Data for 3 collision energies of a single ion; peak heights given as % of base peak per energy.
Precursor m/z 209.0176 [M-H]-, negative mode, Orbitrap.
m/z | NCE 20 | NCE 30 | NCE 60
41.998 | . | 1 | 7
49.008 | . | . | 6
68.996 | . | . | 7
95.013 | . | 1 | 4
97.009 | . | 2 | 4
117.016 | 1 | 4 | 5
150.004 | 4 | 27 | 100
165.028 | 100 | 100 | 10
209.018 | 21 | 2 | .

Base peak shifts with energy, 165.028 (C5H4F3N2O-) first, then 150.004 (C4HF3N2O-) at the top of the ramp.
Q: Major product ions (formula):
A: 165.028 C5H4F3N2O-; 150.004 C4HF3N2O-
Q: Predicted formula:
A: C6H5F3N2O3
Q: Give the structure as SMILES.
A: O=C(O)CN1N=C(C(F)(F)F)CC1=O
